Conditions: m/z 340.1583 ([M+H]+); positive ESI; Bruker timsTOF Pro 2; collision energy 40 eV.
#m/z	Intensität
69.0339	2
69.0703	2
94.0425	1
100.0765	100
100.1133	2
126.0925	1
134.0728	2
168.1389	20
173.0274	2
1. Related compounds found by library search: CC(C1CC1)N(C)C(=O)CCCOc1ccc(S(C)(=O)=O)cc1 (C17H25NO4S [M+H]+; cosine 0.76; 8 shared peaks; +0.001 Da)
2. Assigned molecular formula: C17H25NO4S
3. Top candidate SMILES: CN(C(=O)CCCOc1ccc(S(C)(=O)=O)cc1)C1CCCC1
